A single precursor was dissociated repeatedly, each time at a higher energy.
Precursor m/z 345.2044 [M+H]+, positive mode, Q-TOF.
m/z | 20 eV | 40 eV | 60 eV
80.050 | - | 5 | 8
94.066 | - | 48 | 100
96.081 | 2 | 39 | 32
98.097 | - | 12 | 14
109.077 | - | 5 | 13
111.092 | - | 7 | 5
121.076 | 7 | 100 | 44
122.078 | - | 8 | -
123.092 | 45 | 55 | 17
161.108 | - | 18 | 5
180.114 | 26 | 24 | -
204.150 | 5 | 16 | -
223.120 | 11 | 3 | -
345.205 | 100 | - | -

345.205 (C17H25N6O2+) dominates at low energy and 94.066 (C6H8N+) at high energy.
Formula:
C17H24N6O2
Best-matching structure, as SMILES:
CCc1ncc(CNC2CCCCN(Cc3nc(C)no3)C2=O)cn1
